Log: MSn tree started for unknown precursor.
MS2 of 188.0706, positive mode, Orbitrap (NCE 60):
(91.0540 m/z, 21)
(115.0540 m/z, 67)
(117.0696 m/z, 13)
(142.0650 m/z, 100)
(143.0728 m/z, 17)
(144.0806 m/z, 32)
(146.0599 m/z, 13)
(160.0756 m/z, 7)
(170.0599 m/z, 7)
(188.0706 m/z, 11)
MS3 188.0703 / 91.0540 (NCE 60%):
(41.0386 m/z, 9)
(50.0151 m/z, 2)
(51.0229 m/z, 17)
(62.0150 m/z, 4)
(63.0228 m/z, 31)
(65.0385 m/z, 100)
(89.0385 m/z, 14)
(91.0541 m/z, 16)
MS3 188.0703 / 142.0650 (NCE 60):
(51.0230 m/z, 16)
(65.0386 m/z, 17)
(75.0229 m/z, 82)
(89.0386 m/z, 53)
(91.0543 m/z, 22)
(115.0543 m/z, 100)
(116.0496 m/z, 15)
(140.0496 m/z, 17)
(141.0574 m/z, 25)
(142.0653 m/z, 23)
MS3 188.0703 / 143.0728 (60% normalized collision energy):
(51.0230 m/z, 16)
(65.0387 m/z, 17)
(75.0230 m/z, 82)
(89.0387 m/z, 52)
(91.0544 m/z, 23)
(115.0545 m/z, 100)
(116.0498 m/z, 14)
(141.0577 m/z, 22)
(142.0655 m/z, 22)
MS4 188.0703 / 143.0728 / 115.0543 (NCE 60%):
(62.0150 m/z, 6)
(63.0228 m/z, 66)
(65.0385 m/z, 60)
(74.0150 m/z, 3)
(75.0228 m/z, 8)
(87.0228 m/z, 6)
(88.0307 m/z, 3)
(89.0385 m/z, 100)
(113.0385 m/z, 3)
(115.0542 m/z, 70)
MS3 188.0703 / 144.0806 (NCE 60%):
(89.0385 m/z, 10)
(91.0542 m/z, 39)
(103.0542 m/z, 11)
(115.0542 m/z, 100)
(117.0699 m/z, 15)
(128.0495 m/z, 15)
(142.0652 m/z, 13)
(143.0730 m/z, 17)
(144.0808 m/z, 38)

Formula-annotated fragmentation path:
C11H10NO2+, minus CH2O2 gives C10H8N+
C11H10NO2+, minus CHO2 gives C10H9N+, minus CH2N gives C9H7+
C11H10NO2+, minus CO2 gives C10H10N+
Adduct: [M+H]+
Formula: C11H9NO2
Name: 3-Methylisoquinoline-8-carboxylic acid
Smiles: n1cc2c(C(=O)O)cccc2cc1C
